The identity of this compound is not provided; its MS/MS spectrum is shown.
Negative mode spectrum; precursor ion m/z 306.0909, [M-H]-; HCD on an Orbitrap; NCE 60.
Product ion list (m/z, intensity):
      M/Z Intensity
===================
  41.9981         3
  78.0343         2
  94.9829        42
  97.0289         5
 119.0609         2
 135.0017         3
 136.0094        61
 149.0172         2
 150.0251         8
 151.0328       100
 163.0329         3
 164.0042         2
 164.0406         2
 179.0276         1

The [M-H]- assignment implies a neutral mass of 306.0909 + 1.0073 = 307.0982 Da.
Candidates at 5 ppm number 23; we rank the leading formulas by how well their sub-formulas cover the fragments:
C8H18N7O2PS +0.5 ppm, 100%
C14H17N3O3S -2.9 ppm, 100%
C9H18ClN7OS -0.1 ppm, 98%
C12H19F2N3S2 -2.2 ppm, 95%
Candidate C14H17N3O3S preferred (-2.9 ppm, RDBE 8); candidates such as C8H18N7O2PS achieve the same coverage only with more heteroatom kinds.
The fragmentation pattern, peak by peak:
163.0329 C8H7N2S-, loss of C6H9NO3
151.0328 C7H7N2S-, loss of C7H9NO3
150.0251 C7H6N2S-, loss of C7H10NO3
136.0094 C6H4N2S-, loss of C8H12NO3
97.0289 C5H5O2-, loss of C9H11N3OS
41.9981 CNO-, loss of C13H16N2O2S; cyanate
Explained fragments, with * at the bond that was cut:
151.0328 *c1cc2c(C)nn(C)c2s1
150.0251 *c1cc2c(C)nn(C)c2s1
Record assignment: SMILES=Cc1nn(C)c2sc(C(=O)N3CCC(CC(=O)O)C3)cc12; formula=C14H17N3O3S
